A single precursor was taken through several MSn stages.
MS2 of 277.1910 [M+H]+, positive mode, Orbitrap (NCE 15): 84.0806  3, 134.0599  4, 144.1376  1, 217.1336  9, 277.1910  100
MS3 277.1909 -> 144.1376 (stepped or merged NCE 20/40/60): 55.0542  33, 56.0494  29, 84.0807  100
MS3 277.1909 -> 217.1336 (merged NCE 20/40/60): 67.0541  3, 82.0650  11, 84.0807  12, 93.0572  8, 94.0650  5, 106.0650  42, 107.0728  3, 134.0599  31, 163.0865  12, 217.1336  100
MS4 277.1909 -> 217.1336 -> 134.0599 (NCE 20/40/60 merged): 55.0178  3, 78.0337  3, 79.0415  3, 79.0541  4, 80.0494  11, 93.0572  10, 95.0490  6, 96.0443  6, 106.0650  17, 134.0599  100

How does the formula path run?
C16H25N2O2+ -(C8H7NO)-> C8H18NO+
C16H25N2O2+ -(C3H8O)-> C13H17N2O+ -(C5H9N)-> C8H8NO+
{"formula": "C16H24N2O2", "smiles": "CC(C)OC1CCN(C(=O)CCc2cccnc2)CC1"}
